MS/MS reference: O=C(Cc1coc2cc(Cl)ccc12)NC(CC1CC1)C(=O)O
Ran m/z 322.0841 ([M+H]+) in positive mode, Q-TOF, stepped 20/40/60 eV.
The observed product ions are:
strong (>30%): 165.011 [C9H6ClO+] 84.081 [C5H10N+] 130.087 [C6H12NO2+] 322.084 [C16H17ClNO4+]
medium (5-30%): 276.079 [C15H15ClNO2+] 102.047 [C8H6+] 101.039 [C8H5+] 137.016 [C8H6Cl+] 67.055 [C5H7+] 220.016 [C11H7ClNO2+]
weak (<5%): 113.061 [C6H9O2+] 75.023 [C6H3+] 210.033 74.024 [C2H4NO2+] 193.006 [C10H6ClO2+] 95.050 [C6H7O+]
